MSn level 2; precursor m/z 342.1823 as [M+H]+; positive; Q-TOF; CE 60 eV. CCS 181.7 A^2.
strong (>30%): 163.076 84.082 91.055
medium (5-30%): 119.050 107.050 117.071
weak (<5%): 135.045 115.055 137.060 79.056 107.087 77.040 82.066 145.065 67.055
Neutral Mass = 341.1739
Precursor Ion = C19H24N3O3+
Fragments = 163.076 C10H11O2+; 135.045 C8H7O2+; 119.050 C8H7O+; 117.071 C9H9+; 107.050 C7H7O+; 91.055 C7H7+; 84.082 C5H10N+
Diagnostic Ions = 91.055 = benzyl/tropylium, 84.082 = tetrahydropyridinium (piperidine type)
Formula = C19H23N3O3
Rdbe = 10
Groups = amide; benzene ring; piperidine; imidazole
Smiles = CC(C(=O)N1CCCC(n2ccnc2)C1)c1ccc2c(c1)OCCO2
